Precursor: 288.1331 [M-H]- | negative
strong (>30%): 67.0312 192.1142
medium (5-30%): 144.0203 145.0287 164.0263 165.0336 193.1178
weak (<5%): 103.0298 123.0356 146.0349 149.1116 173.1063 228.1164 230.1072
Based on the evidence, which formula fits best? C13H18F3N3O
Assign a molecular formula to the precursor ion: C13H17F3N3O-
What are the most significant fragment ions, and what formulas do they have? 192.1142 C10H14N3O-, 164.0263 C7H3FN3O-
RDB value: 5
Resolved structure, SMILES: O=C(c1cc[nH]n1)N(CCC(F)(F)F)C1CCCCC1
Which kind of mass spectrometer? Bruker timsTOF Pro 2
Energy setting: 40 eV
Collision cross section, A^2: 165.9
